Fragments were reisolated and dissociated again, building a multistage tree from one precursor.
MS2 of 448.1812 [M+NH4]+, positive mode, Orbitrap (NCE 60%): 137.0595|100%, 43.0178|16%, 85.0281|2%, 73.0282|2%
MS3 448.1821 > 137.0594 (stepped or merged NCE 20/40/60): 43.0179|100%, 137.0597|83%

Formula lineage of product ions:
C19H30NO11+ -(C11H21NO9)-> C8H9O2+
Identify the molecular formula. C19H26O11
Predicted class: Organic oxygen compounds > Organooxygen compounds > Carbohydrates and carbohydrate conjugates
What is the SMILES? CC(=O)c1ccc(OC2OC(COC3OCC(O)C(O)C3O)C(O)C(O)C2O)cc1
Exam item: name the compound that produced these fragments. Bungeiside C
